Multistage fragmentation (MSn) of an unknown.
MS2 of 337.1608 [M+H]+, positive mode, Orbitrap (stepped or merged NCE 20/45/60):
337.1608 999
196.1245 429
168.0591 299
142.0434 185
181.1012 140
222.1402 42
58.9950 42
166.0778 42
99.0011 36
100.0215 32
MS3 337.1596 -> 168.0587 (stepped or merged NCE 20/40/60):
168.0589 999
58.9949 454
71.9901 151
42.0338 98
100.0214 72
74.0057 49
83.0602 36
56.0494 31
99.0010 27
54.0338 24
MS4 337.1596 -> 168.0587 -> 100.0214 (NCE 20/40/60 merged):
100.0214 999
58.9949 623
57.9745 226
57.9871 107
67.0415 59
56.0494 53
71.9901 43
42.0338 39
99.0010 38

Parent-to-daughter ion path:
C15H22FN6S+ -(C8H12FN3)-> C7H10N3S+
Q: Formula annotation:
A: C15H21FN6S
Q: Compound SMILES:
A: Cc1nnc(N2CCN(c3ncnc(C(C)(C)C)c3F)CC2)s1
Q: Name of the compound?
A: 4-Tert-butyl-5-fluoro-6-(4-(5-methyl-1,3,4-thiadiazol-2-yl)piperazin-1-yl)pyrimidine
